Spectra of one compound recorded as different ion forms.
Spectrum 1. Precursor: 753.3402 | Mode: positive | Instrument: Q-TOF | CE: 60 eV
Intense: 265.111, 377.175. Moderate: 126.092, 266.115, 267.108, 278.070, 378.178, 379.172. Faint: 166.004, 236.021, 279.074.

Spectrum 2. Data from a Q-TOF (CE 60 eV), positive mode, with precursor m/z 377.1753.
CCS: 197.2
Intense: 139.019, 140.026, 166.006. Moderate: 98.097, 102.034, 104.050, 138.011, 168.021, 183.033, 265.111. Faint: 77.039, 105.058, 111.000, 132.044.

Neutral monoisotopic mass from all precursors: 376.1665 from 753.3402 as [2M+H]+, 376.1680 from 377.1753 as [M+H]+.
FORMULA	C19H25ClN4O2
FRAGMENTS	from the [2M+H]+ precursor, 278.070 C13H13ClN3O2+, 265.111 C14H18ClN2O+, 126.092 C7H12NO+
SMILES	CC(C)c1noc(CNc2ccc(C(=O)N3CCCCC3C)c(Cl)c2)n1
NAME	3-chloro-4-(2-methylpiperidine-1-carbonyl)-N-{[3-(propan-2-yl)-1,2,4-oxadiazol-5-yl]methyl}aniline
